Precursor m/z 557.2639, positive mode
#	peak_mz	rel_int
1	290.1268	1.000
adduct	[2M+Na]+
neutral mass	267.1372
formula	C16H17N3O
fragments	290.1268 C16H17N3NaO+
instrument	Bruker timsTOF Pro 2
collision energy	stepped 20/40/60 eV
ccs	241.8
